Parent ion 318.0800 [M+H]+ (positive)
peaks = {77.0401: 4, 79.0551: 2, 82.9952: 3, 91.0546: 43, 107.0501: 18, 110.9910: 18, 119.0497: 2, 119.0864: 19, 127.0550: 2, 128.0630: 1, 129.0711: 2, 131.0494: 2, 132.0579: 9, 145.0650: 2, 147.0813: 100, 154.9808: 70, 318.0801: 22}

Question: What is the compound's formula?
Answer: C16H15NO4S
Question: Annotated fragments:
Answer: 154.9808 C6H3O3S+; 147.0813 C10H11O+; 132.0579 C9H8O+; 119.0864 C9H11+; 110.9910 C5H3OS+; 107.0501 C7H7O+; 91.0546 C7H7+; 77.0401 C6H5+
Question: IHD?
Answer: 10
Question: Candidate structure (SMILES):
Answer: O=C(NCC1CCOc2ccccc21)c1ccc(C(=O)O)s1
Question: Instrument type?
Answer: Bruker timsTOF Pro 2
Question: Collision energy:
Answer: 20/40/60 eV combined
Question: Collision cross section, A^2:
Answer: 171.2
